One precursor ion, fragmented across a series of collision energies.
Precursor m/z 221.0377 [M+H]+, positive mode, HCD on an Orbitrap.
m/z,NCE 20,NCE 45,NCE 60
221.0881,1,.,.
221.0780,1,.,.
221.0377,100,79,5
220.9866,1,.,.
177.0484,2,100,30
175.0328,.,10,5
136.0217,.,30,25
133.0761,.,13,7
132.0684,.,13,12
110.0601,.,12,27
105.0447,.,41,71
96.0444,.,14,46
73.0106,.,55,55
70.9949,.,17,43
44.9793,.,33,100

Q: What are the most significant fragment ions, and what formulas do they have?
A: 177.0484 C9H9N2S+, 175.0328 C9H7N2S+
Q: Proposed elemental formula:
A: C10H8N2O2S
Q: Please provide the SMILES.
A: Cc1nc(-c2ccccn2)sc1C(=O)O
